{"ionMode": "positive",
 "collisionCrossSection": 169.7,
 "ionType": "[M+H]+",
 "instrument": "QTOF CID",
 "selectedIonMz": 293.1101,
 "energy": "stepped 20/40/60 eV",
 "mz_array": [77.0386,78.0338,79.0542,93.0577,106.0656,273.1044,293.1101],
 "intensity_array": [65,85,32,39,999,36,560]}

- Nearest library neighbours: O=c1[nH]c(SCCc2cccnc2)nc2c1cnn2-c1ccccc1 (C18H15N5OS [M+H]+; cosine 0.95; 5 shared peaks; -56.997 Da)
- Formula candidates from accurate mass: C8H14F2N8S (-0.7 ppm), C15H14F2N2O2 (+1.7 ppm), C15H17FN2OS (-6.0 ppm), C10H14F6N2O (+6.1 ppm), C10H20F3O4P (-7.9 ppm); 38 CHNOPSFCl formulas within 10 ppm
- Anyone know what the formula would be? C15H14F2N2O2
- What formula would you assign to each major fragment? 273.1044 C15H14FN2O2+; 106.0656 C7H8N+; 93.0577 C6H7N+; 78.0338 C5H4N+; 77.0386 C6H5+
- Functional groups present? amide, benzene ring, pyridine
- Report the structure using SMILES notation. c1cc(OC(F)F)ccc1C(=O)NCCc1cccnc1
- What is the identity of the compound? 4-(difluoromethoxy)-N-[2-(pyridin-3-yl)ethyl]benzamide
